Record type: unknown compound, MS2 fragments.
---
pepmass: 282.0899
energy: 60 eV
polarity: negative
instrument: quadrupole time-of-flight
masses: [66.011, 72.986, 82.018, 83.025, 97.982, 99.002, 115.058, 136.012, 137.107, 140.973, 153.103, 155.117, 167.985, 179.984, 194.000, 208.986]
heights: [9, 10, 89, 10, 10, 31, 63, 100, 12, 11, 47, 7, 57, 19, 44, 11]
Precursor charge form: [M-H]-
Calc. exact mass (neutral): 283.0966
Which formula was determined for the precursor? C10H15F3N3OS-
Fragment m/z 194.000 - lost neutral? C5H12O
Give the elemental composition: C10H16F3N3OS
Which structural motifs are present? alcohol, aniline nitrogen, trifluoromethyl
Give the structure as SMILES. CC(C)(C)CC(CO)Nc1nc(C(F)(F)F)ns1
